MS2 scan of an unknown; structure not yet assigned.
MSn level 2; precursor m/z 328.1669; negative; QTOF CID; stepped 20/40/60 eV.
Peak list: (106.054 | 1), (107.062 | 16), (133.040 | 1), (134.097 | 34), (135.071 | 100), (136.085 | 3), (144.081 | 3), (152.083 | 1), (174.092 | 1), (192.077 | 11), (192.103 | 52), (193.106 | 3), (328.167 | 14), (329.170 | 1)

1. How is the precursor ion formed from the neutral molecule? [M-H]-
2. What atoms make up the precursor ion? C18H22N3O3-
3. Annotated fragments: 192.103 C11H14NO2-, 192.077 C9H10N3O2-, 144.081 C10H10N-, 134.097 C9H12N-, 107.062 C6H7N2-
4. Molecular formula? C18H23N3O3
5. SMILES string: Cc1cc(C)c(OCC(=O)NC2(c3ncc[nH]3)CCOC2)c(C)c1
6. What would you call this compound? N-[3-(1H-imidazol-2-yl)oxolan-3-yl]-2-(2,4,6-trimethylphenoxy)acetamide
